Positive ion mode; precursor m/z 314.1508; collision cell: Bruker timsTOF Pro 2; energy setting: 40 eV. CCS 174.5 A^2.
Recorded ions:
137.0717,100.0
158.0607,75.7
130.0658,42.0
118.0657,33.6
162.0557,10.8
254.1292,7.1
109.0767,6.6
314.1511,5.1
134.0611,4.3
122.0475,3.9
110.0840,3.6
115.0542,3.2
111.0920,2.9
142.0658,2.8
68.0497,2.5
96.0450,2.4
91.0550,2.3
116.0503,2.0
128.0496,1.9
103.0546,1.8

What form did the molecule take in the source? [M+H]+. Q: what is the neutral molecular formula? C17H19N3O3. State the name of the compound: 2-[1-(1,3,5-trimethyl-1H-pyrazole-4-carbonyl)-2,3-dihydro-1H-indol-3-yl]acetic acid. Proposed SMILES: Cc1nn(C)c(C)c1C(=O)N1CC(CC(=O)O)c2ccccc21.
